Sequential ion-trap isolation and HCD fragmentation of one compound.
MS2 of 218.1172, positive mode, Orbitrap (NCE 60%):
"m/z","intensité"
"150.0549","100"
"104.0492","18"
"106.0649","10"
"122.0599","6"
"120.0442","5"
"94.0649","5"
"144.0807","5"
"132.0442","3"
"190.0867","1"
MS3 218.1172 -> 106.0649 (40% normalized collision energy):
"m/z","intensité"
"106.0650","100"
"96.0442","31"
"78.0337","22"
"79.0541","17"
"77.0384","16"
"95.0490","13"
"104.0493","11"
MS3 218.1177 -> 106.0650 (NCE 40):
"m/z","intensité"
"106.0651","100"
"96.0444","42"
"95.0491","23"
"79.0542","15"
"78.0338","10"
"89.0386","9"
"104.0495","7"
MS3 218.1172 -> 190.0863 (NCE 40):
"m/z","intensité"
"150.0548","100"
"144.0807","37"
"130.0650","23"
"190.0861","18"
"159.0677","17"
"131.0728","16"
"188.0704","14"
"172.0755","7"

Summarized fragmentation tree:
C13H16NO2+ -(C6H8O2)-> C7H8N+
C13H16NO2+ -(C6H8O2)-> C7H8N+
C13H16NO2+ -(C2H4)-> C11H12NO2+
{"adduct": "[M+H]+", "formula": "C13H15NO2", "smiles": "O=C(O)C1(c2cccnc2)CC2(CCC2)C1"}
